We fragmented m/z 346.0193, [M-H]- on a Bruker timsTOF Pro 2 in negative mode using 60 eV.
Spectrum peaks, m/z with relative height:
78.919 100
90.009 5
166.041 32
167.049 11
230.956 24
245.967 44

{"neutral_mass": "347.0269", "diagnostic_ions": "78.919 = bromide", "formula": "C15H14BrN3O2", "groups": "alcohol, nitrile, benzene ring, pyridine, aryl bromide", "smiles": "N#Cc1cnc2c(Br)cccc2c1NCC1(O)CCOC1"}
